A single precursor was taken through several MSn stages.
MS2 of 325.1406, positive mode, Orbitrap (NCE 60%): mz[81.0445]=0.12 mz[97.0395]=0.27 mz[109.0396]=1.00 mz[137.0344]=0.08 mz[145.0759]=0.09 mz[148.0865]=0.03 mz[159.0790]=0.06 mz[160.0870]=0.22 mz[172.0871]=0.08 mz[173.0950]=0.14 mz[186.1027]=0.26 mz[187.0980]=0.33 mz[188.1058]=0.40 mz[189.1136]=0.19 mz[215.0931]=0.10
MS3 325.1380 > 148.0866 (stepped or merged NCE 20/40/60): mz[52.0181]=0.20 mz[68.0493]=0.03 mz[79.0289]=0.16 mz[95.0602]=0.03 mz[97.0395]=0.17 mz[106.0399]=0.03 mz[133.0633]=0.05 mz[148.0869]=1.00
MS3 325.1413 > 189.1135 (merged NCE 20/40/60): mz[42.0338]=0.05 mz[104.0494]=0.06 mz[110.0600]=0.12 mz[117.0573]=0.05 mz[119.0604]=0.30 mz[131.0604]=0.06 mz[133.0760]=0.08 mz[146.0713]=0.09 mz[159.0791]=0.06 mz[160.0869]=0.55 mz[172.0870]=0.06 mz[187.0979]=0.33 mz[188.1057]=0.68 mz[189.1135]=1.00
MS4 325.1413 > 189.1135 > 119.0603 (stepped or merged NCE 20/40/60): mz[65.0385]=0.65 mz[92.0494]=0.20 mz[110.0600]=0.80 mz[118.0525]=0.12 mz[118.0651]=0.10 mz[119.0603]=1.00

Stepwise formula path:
C16H17N6O2+ -(C6H4N2O2)-> C10H13N4+ -(C3H6N2)-> C7H7N2+
{"adduct": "[M+H]+", "formula": "C16H16N6O2", "smiles": "Cn1cc(-c2cc(CNC(=O)Cn3ncccc3=O)ccn2)cn1"}
